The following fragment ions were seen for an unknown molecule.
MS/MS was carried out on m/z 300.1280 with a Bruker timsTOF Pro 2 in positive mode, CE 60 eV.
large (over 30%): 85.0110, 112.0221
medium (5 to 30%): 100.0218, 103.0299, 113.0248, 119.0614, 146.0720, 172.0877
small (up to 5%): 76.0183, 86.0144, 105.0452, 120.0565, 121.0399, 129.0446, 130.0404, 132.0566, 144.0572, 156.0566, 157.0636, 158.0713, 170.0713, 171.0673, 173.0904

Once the [M+H]+ adduct is accounted for, M = 300.1280 - 1.0073 = 299.1207 Da.
Only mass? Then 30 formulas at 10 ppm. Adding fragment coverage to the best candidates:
C15H17N5S +0.9 ppm, 100%
C12H18FN5OS -3.0 ppm, 98%
C12H15F2N5O2 +4.5 ppm, 99%
C14H22ClN3S -5.3 ppm, 86%
The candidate C15H17N5S wins on explained fragment intensity; error +0.9 ppm, RDBE 10.
Formulas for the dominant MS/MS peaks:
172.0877 C10H10N3+, loss of C5H8N2S
146.0720 C8H8N3+, loss of C7H10N2S
112.0221 C5H6NS+, loss of C10H12N4
103.0299 C6H3N2+, loss of C9H15N3S
100.0218 C4H6NS+, loss of C11H12N4
Annotation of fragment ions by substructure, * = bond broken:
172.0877 *CCN(CC*)c1ccc(C#N)cn1
112.0221 *Cc1scnc1C
103.0299 *c1ccc(C#N)cn1
100.0218 *c1scnc1C
Pretty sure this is 6-{4-[(4-methyl-1,3-thiazol-5-yl)methyl]piperazin-1-yl}pyridine-3-carbonitrile, C15H17N5S, SMILES Cc1ncsc1CN1CCN(c2ccc(C#N)cn2)CC1.
